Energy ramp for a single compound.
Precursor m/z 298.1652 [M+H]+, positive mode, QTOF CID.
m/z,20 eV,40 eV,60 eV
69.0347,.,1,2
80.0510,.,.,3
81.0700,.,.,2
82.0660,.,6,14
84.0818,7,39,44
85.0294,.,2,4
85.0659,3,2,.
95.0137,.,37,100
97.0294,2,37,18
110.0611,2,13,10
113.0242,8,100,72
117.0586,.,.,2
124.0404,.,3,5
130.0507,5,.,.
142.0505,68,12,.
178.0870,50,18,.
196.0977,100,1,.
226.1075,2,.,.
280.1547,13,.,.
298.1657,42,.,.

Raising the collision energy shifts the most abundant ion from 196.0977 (C10H14NO3+) to 95.0137 (C5H3O2+).
Fragments: 280.1547 C15H22NO4+, 196.0977 C10H14NO3+, 178.0870 C10H12NO2+, 142.0505 C6H8NO3+, 113.0242 C5H5O3+, 110.0611 C6H8NO+, 97.0294 C5H5O2+, 95.0137 C5H3O2+
Formula: C15H23NO5
Smiles: O=C(O)C1(C(=O)N2CCC(OCC3CCCO3)CC2)CC1
